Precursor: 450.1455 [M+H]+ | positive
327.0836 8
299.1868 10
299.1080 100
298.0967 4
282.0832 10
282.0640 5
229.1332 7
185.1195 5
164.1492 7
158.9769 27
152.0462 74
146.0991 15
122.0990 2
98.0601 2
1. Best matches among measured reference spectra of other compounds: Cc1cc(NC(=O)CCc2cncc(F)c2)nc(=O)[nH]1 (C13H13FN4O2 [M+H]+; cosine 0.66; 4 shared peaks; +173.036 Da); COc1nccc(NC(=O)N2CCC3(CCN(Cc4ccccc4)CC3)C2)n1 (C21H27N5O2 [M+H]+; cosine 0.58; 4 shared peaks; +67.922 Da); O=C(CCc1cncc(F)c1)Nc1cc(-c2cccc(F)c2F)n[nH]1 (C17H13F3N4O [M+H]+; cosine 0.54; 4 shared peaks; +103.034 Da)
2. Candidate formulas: C21H25Cl2N5O2 (-0.7 ppm), C18H26Cl2FN5O3 (-3.2 ppm), C14H29FN3O8PS (-3.3 ppm), C18H26F2N3O4PS (+7.2 ppm), C15H25ClN7O5P (+8.7 ppm); 242 CHNOPSFCl formulas within 10 ppm
3. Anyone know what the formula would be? C21H25Cl2N5O2
4. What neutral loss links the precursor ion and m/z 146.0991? C11H14Cl2N4O2
5. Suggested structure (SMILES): O=C(NCc1nccc(=O)[nH]1)N1CCCC2(CCN(Cc3ccc(Cl)c(Cl)c3)C2)C1
6. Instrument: Bruker timsTOF Pro 2
7. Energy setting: 40 eV
8. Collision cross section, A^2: 198.2
